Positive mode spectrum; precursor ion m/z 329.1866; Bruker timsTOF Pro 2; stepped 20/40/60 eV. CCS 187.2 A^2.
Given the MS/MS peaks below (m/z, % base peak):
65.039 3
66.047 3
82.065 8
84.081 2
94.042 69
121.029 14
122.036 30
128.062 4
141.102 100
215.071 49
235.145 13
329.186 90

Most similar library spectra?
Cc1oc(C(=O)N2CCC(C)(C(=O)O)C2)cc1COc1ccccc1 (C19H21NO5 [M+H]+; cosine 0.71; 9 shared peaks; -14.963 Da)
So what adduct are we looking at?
[M+H]+
What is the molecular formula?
C19H24N2O3
If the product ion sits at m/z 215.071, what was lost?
C6H14N2
Which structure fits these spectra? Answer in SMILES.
CNCC1CCN(C(=O)c2cc(COc3ccccc3)c(C)o2)C1
Name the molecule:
methyl({1-[5-methyl-4-(phenoxymethyl)furan-2-carbonyl]pyrrolidin-3-yl}methyl)amine
